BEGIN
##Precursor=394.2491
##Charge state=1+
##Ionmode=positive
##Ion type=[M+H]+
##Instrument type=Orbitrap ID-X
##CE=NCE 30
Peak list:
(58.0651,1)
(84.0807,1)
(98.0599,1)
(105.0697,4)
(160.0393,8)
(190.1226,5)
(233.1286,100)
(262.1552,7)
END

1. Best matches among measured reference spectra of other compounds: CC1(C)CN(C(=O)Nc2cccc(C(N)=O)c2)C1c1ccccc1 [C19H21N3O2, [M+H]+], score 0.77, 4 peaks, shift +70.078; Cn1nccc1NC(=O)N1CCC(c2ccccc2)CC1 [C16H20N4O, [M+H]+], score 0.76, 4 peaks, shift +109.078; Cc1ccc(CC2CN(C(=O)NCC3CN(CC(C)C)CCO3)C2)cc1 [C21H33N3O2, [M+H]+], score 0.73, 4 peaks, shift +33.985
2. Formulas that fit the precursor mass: C16H33ClFN7O (-0.2 ppm), C24H31N3O2 (+0.5 ppm), C19H34F3N3S (-1.9 ppm), C19H31F4N3O (+3.8 ppm), C23H36ClNO2 (-4.2 ppm); 18 CHNOPSFCl formulas within 5 ppm
3. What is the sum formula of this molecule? C24H31N3O2
4. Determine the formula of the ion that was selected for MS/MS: C24H32N3O2+
5. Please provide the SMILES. CCN(CC)C(=O)c1ccc(CNC(=O)N2CC(C)(C)C2c2ccccc2)cc1
